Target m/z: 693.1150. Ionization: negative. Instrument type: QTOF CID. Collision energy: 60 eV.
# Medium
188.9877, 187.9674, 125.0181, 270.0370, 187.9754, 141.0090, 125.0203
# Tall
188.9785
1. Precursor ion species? [2M-H]-
2. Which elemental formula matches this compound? C14H18ClNO5S
3. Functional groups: carboxylic acid, methoxy, sulfonamide, benzene ring, pyrrolidine, aryl chloride
4. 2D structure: Clc1ccc(S(=O)(=O)N2CCCC2(COC)C(=O)O)cc1C
5. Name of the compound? 1-(4-chloro-3-methylbenzenesulfonyl)-2-(methoxymethyl)pyrrolidine-2-carboxylic acid
